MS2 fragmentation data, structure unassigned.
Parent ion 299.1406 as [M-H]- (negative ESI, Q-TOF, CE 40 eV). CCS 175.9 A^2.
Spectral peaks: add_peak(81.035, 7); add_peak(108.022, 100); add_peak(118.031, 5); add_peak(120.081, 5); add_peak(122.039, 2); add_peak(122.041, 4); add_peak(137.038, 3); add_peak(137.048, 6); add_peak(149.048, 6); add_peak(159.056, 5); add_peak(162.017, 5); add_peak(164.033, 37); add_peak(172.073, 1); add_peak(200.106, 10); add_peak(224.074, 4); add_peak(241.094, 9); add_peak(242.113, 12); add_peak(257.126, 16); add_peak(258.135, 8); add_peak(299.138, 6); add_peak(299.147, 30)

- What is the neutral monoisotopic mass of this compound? 300.1474
- PRECURSOR_FORMULA: C17H19N2O3-
- Key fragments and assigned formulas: 257.126 C15H17N2O2-; 164.033 C8H6NO3-; 108.022 C6H4O2-
- Propose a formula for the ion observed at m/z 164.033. C8H6NO3-
- Anyone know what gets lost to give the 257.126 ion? C2H2O
- From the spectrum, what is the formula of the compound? C17H20N2O3
- Ring/double-bond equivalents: 9
- Functional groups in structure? amide, phenol, aniline nitrogen, benzene ring
- Compound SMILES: CN(Cc1cccc(N(C)C)c1)C(=O)c1cc(O)cc(O)c1
